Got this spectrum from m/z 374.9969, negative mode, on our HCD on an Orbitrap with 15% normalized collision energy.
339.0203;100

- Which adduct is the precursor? [M+Cl]-
- Proposed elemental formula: C10H11F3N4O2S2
- Give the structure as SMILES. S(=O)(=O)(NCc1nc(C(F)(F)F)cs1)c1c(C)cnn1C
